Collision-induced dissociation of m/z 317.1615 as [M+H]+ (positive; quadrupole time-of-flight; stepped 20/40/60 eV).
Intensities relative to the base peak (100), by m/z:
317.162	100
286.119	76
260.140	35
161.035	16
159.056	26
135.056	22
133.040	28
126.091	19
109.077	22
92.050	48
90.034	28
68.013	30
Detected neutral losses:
CH5N (methylamine) to 286.119
Which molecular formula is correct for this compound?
C16H20N4O3
Which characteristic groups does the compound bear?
amide, urea, benzene ring
Compound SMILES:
N(C)C(=O)Nc1cccc(NC(=O)c2cc(C(C)CC)no2)c1
